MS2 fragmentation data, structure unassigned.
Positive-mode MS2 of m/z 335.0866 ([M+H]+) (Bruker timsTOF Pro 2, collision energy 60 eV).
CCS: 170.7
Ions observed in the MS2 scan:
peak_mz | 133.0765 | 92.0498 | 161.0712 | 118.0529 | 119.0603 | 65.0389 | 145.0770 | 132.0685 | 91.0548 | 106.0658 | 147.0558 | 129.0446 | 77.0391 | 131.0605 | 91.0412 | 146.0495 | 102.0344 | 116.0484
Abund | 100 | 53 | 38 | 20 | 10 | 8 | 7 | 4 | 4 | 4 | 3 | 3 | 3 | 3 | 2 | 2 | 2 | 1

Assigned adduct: [M+H]+. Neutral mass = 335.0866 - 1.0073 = 334.0793 Da.
Mass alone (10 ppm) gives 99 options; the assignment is C16H15FN2O3S, error +1.7 ppm, RDBE 10.
Main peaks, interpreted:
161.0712 C9H9N2O+, loss of C7H7FO2S
147.0558 C8H7N2O+, loss of C8H9FO2S
133.0765 C8H9N2+, loss of C8H7FO3S
132.0685 C8H8N2+, loss of C8H8FO3S
129.0446 C8H5N2+, loss of C8H11FO3S
119.0603 C7H7N2+, loss of C9H9FO3S
118.0529 C7H6N2+, loss of C9H10FO3S
92.0498 C6H6N+, loss of C10H10FNO3S
Possible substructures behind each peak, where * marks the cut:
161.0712 *N1CC(=O)N(C)c2ccccc21
147.0558 *N1CC(=O)N(*)c2ccccc21
Taken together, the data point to 4-(4-fluoro-3-methylbenzenesulfonyl)-1-methyl-1,2,3,4-tetrahydroquinoxalin-2-one (C16H15FN2O3S; c1cccc2c1N(S(=O)(=O)c1ccc(F)c(C)c1)CC(=O)N2C).
